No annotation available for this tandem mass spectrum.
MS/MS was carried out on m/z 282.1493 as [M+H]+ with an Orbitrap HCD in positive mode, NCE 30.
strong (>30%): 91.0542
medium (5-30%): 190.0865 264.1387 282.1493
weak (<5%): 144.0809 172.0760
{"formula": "C18H19NO2", "groups": "carboxylic acid, tertiary amine, benzene ring, pyrrolidine", "smiles": "O=C(O)C1CN(Cc2ccccc2)CC1c1ccccc1"}
